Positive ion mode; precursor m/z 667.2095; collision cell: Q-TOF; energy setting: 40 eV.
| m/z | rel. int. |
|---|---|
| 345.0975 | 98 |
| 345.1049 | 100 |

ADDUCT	[2M+Na]+
FORMULA	C14H18N4O3S
